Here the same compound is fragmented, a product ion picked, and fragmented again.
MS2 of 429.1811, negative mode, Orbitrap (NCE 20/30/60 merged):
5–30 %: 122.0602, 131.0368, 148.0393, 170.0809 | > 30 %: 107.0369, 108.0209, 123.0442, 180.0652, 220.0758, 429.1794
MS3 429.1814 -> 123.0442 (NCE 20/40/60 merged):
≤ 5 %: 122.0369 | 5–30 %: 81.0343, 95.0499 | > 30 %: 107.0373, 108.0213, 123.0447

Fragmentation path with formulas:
C26H25N2O4- -(C19H18N2O2)-> C7H7O2-
Identify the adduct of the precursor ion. [M-H]-
What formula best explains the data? C26H26N2O4
Elucidated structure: O(C)c1ccccc1OCC(=O)NCC(c1ccc(OC)cc1)c1c[nH]c2ccccc12
